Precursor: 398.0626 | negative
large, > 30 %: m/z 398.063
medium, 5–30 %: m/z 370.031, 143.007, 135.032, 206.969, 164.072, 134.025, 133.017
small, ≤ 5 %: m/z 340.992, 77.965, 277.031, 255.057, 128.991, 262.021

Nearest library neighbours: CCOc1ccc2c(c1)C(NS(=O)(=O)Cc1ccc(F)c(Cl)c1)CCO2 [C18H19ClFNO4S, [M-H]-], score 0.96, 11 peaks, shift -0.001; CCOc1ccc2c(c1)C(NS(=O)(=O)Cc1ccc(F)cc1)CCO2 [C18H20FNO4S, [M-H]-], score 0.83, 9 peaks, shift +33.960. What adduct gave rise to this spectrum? [M-H]-. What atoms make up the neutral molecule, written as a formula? C18H19ClFNO4S. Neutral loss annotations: C2H4 (ethylene) to 370.031. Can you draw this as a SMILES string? O=S(=O)(Cc1ccc(Cl)c(F)c1)NC1CCOc2ccc(OCC)cc21. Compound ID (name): 1-(4-chloro-3-fluorophenyl)-N-(6-ethoxy-3,4-dihydro-2H-1-benzopyran-4-yl)methanesulfonamide. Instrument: Bruker timsTOF Pro 2. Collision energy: stepped 20/40/60 eV. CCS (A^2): 187.7.
